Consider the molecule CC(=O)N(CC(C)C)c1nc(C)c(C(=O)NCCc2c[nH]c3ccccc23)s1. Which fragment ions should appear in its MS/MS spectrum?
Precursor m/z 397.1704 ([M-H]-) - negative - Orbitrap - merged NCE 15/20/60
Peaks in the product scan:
<mz>41.9979 70.9953 112.0092 158.0599 159.0915 169.0792 185.0705 211.0894 289.1328 355.1575</mz>
<intensity>33 55 26 5 9 10 18 7 3 100</intensity>
<ion>"CNO-" "" "C4H4N2S-" "" "C10H11N2-" "C8H13N2S-" "C11H9N2O-" "C10H15N2OS-" "" "C19H23N4OS-"</ion>
